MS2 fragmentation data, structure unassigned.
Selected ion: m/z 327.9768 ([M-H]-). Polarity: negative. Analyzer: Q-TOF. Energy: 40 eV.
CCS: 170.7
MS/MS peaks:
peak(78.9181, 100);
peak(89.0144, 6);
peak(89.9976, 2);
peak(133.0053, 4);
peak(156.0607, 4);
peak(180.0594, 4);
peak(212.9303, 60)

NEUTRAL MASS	328.9834
FRAGMENTS	156.0607 C6H10N3S-; 78.9181 Br-
DIAGNOSTIC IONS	78.9181 = bromide
FORMULA	C11H12BrN3O2S
GROUPS	amide; furan; aryl bromide
SMILES	CC(C)Cc1nnc(NC(=O)c2ccc(Br)o2)s1
